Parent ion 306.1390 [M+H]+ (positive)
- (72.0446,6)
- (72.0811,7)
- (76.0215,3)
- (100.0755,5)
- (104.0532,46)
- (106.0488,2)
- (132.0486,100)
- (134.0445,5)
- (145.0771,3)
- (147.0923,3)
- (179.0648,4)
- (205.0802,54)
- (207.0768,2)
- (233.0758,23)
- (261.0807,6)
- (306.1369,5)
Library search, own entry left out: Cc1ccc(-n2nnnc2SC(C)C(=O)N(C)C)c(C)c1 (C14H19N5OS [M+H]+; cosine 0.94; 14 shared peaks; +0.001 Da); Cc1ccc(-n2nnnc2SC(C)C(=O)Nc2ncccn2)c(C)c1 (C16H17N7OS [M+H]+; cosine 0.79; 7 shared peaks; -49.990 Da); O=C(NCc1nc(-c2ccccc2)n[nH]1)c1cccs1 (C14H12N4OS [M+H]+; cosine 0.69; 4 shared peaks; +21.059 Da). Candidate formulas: C14H19N5OS (+2.3 ppm), C9H14F3N9 (-2.3 ppm), C8H22Cl2FN7 (+6.4 ppm), C13H23NO5S (+6.7 ppm); 27 CHNOPSFCl formulas within 10 ppm. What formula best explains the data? C14H19N5OS. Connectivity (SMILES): Cc1cccc(C)c1-n1nnnc1SC(C)C(=O)N(C)C. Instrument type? Bruker timsTOF Pro 2. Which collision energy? 20 eV. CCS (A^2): 166.3.
